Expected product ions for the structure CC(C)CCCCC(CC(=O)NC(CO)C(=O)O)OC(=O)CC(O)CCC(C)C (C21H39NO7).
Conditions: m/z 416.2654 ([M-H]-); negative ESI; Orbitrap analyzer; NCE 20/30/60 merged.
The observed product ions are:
strong (>30%): 59.0136 226.1443 256.1543
medium (5-30%): 74.0245 104.0353 159.1027 194.1547 416.2629
